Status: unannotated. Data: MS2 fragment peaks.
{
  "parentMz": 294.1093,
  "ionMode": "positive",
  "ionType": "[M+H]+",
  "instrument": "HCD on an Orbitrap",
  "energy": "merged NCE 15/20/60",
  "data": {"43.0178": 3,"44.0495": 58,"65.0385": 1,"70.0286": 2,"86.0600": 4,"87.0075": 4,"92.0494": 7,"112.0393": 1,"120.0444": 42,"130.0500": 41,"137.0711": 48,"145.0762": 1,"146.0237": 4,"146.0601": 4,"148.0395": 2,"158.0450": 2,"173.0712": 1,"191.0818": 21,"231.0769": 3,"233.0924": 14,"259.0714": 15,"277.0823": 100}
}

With [M+H]+ as the ion type, we get M = 294.1093 - 1.0073 = 293.1020.
5 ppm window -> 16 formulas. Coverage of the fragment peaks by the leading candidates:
C12H21FNO2PS +1.9 ppm, 66%
C13H15N3O5 +2.9 ppm, 96%
C11H17F2N3O2S +3.6 ppm, 91%
Looks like C13H15N3O5 is the answer: fragments fit, +2.9 ppm, RDBE 8.
Fragment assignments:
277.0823 C13H13N2O5+, loss of ammonia (H3N)
259.0714 C13H11N2O4+, loss of H5NO
191.0818 C10H11N2O2+, loss of C3H5NO3
137.0711 C7H9N2O+, loss of C6H7NO4
130.0500 C5H8NO3+, loss of C8H8N2O2
120.0444 C7H6NO+, loss of C6H10N2O4
44.0495 C2H6N+, loss of C11H10N2O5
Possible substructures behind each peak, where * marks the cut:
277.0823 *C(=O)c1ccccc1NC(=O)C(C)NC(=O)CC(=O)O
259.0714 *C(=O)CC(=O)NC(C)C(=O)Nc1ccccc1C(*)=O
191.0818 *C(C)C(=O)Nc1ccccc1C(N)=O
137.0711 *Nc1ccccc1C(N)=O
Assign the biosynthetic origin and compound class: Alkaloids > Anthranilic acid alkaloids
The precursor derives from 3-[[1-(2-carbamoylanilino)-1-oxopropan-2-yl]amino]-3-oxopropanoic acid (C13H15N3O5), SMILES CC(NC(=O)CC(=O)O)C(=O)Nc1ccccc1C(N)=O.
